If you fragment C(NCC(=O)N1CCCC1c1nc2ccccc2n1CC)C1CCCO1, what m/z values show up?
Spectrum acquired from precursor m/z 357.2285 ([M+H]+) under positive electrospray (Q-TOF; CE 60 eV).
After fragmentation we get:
70.066/5 C4H8N+
92.050/3 C6H6N+
96.082/2 C6H10N+
114.092/6 C6H12NO+
119.061/42 C7H7N2+
131.061/4 C8H7N2+
132.069/11 C8H8N2+
147.092/100 C9H11N2+
156.069/13 C10H8N2+
159.092/8 C10H11N2+
169.077/12 C11H9N2+
171.092/17 C11H11N2+
183.093/4 C12H11N2+
184.100/8 C12H12N2+
187.124/3 C12H15N2+
199.124/22 C13H15N2+
CCS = 180.8
